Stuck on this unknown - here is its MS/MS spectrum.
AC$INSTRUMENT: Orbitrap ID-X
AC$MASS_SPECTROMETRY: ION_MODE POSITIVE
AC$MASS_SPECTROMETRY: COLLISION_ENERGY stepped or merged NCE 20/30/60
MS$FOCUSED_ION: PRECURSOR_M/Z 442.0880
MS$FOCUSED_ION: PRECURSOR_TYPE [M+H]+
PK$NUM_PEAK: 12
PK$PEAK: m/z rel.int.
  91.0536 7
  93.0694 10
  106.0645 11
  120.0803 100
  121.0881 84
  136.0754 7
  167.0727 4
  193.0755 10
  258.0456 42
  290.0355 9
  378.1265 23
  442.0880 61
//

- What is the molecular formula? C21H19N3O4S2
- Proposed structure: Cc1ccc(C)c(NS(=O)(=O)c2ccc(NC3=NS(=O)(=O)c4ccccc43)cc2)c1
